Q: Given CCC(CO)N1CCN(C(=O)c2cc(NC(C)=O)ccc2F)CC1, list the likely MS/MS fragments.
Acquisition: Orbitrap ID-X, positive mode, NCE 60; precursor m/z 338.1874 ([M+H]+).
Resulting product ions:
180.0455 (999, C9H7FNO2+), 111.0238 (128), 138.0347 (126, C7H5FNO+), 152.0504 (123, C8H7FNO+), 83.0288 (105), 110.0398 (85, C6H5FN+), 108.0441 (83, C6H6NO+), 139.0187 (78), 129.0341 (41), 55.0540 (28, C4H7+), 223.0877 (24, C11H12FN2O2+), 124.0552 (23, C7H7FN+), 128.0501 (23), 170.0608 (23), 179.0610 (22, C9H8FN2O+)
